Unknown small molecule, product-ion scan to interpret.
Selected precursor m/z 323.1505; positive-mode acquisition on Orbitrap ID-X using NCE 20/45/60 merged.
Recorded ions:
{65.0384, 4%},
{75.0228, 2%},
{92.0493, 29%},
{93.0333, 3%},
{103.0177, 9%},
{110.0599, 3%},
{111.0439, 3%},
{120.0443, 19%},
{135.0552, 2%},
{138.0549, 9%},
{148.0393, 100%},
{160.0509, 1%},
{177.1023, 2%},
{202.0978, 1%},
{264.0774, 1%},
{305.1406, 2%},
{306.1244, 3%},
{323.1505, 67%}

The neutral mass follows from [M+H]+ as 323.1505 - 1.0073 = 322.1432 Da.
5 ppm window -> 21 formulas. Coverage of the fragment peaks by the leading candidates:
C10H20ClFN8O -0.1 ppm, 82%
C18H18N4O2 +0.8 ppm, 100%
C15H19FN4O3 -2.8 ppm, 100%
C16H23N2O3P -4.4 ppm, 99%
C17H23ClN2O2 -4.9 ppm, 99%
Fragment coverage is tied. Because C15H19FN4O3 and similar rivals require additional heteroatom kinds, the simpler C18H18N4O2 is chosen (+0.8 ppm; RDBE 12).
Explaining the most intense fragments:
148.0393 C8H6NO2+, loss of C10H13N3
120.0443 C7H6NO+, loss of C11H13N3O
103.0177 C7H3O+, loss of C11H16N4O
92.0493 C6H6N+, loss of C12H13N3O2
Parts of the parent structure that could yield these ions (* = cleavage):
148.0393 *C(=O)c1cccc(C(N)=O)c1
120.0443 *c1cccc(C(N)=O)c1
The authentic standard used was Takinib, C18H18N4O2, SMILES c1(C(=O)Nc2nc3ccccc3n2CCC)cccc(C(N)=O)c1.
State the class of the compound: Organoheterocyclic compounds > Benzimidazoles
